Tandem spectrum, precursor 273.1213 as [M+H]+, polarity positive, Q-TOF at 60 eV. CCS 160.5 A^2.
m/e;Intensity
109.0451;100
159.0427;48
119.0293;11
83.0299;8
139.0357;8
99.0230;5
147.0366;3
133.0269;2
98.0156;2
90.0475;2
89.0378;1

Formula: C13H15F3N2O
Smiles: c1cc(CNC(=O)NCC2CC2)ccc1C(F)(F)F
